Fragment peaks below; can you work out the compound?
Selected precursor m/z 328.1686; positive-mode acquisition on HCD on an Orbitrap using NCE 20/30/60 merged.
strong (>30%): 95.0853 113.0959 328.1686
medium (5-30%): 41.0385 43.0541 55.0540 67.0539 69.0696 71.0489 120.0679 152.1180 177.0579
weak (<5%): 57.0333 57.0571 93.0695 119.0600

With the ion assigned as [M+H]+, the free molecule has mass 328.1686 - 1.0073 = 327.1613.
Accurate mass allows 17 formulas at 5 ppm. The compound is C15H25N3O3S (-1.0 ppm, 5 rings plus double bonds).
Fragment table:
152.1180 C8H14N3+, loss of C7H12O3S
113.0959 C7H13O+, loss of C8H13N3O2S
95.0853 C7H11+, loss of C8H15N3O3S
71.0489 C4H7O+, loss of C11H19N3O2S
67.0539 C5H7+, loss of C10H19N3O3S
Which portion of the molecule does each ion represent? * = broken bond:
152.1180 *N1CCCC(c2ccn[nH]2)C1
113.0959 *CCC1CCCOC1
71.0489 *CCCOC*
Conclusion: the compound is O=S(=O)(CCC1CCCOC1)N1CCCC(c2ccn[nH]2)C1, formula C15H25N3O3S.
